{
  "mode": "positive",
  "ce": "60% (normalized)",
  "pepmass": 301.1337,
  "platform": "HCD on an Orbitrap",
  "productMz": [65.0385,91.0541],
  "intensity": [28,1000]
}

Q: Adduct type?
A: [M+H]+
Q: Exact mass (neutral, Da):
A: 300.1263
Q: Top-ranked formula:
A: C20H16N2O
Q: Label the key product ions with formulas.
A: 91.0541 C7H7+
Q: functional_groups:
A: phenol; benzene ring; imidazole
Q: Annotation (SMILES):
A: Oc1ccc(-c2nc3ccccc3n2Cc2ccccc2)cc1
